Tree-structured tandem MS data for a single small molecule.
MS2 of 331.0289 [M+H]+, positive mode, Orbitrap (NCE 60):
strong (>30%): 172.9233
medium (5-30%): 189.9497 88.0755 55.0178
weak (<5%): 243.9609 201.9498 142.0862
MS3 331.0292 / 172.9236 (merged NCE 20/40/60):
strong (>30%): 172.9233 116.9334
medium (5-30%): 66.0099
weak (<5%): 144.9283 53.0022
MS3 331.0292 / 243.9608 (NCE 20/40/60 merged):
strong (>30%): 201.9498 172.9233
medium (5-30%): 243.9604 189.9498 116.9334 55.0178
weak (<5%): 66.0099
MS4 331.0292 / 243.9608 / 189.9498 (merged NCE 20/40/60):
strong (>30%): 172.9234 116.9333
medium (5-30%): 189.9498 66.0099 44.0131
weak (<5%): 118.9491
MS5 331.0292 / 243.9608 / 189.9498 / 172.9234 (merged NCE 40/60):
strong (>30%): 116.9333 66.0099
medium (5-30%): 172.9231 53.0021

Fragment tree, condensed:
C12H16BrN2O4+, minus C7H14N2O2 gives C5H2BrO2+
C12H16BrN2O4+, minus C4H9NO gives C8H7BrNO3+, minus C3H2O gives C5H5BrNO2+, minus H3N gives C5H2BrO2+
formula: C12H15BrN2O4
smiles: C1COCCN1C(=O)CCNC(=O)c1ccc(Br)o1
name: 5-bromo-N-[3-(morpholin-4-yl)-3-oxopropyl]furan-2-carboxamide
